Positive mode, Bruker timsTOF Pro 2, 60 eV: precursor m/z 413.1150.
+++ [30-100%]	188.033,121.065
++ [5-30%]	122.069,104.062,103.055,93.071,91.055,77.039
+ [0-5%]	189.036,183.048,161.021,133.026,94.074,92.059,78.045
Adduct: [M+H]+
Formula: C19H19F3N2O3S
Smiles: CC(c1ccc(S(C)(=O)=O)cc1)N(C)Cc1nc2cc(C(F)(F)F)ccc2o1
